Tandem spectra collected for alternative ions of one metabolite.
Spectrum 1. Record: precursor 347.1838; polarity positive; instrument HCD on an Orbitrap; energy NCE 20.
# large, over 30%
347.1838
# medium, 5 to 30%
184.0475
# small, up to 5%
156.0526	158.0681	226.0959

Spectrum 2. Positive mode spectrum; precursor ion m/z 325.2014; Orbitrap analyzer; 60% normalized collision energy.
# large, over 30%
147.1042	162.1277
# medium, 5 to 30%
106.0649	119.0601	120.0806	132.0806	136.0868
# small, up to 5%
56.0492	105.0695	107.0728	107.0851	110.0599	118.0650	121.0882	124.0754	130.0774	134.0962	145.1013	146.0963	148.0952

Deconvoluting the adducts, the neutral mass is 324.1946 from 347.1838 as [M+Na]+, 324.1941 from 325.2014 as [M+H]+.
- Molecular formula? C19H24N4O
- Which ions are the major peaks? from the [M+H]+ precursor, 162.1277 C11H16N+; 147.1042 C10H13N+; 136.0868 C7H10N3+; 132.0806 C9H10N+; 120.0806 C8H10N+
- Structure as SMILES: c1cc(C)nc(C=NNC(=O)C(CC)Nc2ccc(C)cc2C)c1
